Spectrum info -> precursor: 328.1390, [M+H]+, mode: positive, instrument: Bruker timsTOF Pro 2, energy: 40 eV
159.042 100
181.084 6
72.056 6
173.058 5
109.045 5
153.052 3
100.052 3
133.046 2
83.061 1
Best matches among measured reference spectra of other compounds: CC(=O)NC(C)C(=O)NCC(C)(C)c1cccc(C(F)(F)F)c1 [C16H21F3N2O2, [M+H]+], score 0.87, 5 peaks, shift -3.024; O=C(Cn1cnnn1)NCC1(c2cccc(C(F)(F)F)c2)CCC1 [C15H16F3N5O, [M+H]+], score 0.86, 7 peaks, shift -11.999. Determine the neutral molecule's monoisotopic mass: 327.1307. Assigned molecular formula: C14H16F3N5O. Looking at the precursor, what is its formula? C14H17F3N5O+. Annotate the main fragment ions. 159.042 C8H6F3+. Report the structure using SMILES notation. CC(C)(Cc1ccc(C(F)(F)F)cc1)NC(=O)Cn1cnnn1.
